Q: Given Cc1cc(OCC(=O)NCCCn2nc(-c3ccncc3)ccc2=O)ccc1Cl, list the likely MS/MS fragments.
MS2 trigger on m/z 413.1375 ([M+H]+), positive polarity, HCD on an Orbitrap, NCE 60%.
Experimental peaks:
42.034 40
43.042 38
91.054 53
99.068 999
117.057 101
127.031 43
143.060 42
155.026 368
158.071 96
159.055 168
174.066 386
186.066 647
200.082 40
204.077 135
208.087 70
214.098 533
